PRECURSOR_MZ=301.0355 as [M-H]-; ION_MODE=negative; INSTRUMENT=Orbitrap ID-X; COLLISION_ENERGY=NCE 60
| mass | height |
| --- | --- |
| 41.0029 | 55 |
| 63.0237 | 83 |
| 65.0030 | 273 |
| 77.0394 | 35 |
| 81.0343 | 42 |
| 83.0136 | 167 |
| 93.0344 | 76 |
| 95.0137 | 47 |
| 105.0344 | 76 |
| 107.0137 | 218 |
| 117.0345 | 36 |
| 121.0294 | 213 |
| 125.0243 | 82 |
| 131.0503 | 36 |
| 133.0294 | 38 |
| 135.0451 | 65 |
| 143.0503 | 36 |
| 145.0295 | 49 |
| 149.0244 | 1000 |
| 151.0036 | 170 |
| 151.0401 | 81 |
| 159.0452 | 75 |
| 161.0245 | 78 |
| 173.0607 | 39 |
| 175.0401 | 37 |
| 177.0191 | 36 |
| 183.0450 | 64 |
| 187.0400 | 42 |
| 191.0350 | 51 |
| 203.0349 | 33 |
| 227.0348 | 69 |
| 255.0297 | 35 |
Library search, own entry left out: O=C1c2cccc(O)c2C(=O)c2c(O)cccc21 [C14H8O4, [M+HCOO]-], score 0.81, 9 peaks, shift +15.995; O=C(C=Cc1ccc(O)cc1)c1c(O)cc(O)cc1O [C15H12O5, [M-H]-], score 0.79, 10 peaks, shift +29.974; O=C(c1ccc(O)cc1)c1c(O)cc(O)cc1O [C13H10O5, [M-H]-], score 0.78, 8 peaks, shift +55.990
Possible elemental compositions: C15H10O7 (+0.4 ppm), C9H11FN6OS2 (+2.6 ppm), C16H11FO3S (+4.9 ppm); 36 CHNOPSFCl formulas within 5 ppm
MolecularFormula: C15H10O7
Annotated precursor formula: C15H9O7-
Fragment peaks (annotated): 161.0245 C9H5O3-; 151.0401 C8H7O3-; 151.0036 C7H3O4-; 149.0244 C8H5O3-; 125.0243 C6H5O3-; 121.0294 C7H5O2-; 107.0137 C6H3O2-; 63.0237 C5H3-
Q: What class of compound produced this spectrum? Phenylpropanoids and polyketides > Aurone flavonoids
What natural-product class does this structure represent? Shikimates and Phenylpropanoids / Flavonoids
Which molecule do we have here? Bracteatin
In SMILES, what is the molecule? O=C1C(=Cc2cc(O)c(O)c(O)c2)Oc2cc(O)cc(O)c21
Which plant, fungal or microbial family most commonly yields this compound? Rubiaceae
